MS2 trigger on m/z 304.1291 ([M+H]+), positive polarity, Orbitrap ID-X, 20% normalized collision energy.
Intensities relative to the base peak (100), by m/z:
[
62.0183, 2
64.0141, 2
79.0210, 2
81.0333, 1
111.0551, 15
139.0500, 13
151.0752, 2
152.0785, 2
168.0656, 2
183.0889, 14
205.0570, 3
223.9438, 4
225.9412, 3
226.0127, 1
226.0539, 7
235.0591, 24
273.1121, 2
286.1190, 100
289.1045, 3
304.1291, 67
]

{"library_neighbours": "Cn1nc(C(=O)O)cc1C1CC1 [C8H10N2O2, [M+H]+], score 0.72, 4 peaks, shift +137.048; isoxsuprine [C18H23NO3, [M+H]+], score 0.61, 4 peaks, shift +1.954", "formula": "C15H17N3O4", "smiles": "COc1cc(NC(=O)c2cncc(C)n2)cc(OC)c1OC", "name": "6-Methyl-N-(3,4,5-trimethoxyphenyl)pyrazine-2-carboxamide"}
